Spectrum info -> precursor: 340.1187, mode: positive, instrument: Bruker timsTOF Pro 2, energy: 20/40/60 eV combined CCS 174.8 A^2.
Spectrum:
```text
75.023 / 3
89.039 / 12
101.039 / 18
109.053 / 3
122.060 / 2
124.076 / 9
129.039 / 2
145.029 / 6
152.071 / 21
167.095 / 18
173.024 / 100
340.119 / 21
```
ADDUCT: [M+H]+
NEUTRAL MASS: 339.1107
FRAGMENTS: 173.024 C10H5O3+; 167.095 C9H13NO2+; 152.071 C8H10NO2+; 101.039 C8H5+; 89.039 C7H5+
FORMULA: C19H17NO5
SMILES: COc1ccc(N(C)C(=O)c2cc3ccccc3oc2=O)cc1OC
NAME: N-(3,4-dimethoxyphenyl)-N-methyl-2-oxo-2H-chromene-3-carboxamide
